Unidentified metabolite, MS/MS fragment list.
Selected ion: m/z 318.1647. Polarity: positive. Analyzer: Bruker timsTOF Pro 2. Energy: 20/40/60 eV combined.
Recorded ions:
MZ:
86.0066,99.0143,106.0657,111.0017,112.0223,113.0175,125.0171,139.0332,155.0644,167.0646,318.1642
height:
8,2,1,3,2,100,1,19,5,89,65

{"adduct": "[M+H]+", "neutral_mass": "317.1562", "precursor_ion": "C17H24N3OS+", "formula": "C17H23N3OS", "name": "3-(3-{[1-(1,3-thiazol-2-yl)piperidin-4-yl]amino}phenyl)propan-1-ol", "smiles": "OCCCc1cccc(NC2CCN(c3nccs3)CC2)c1"}
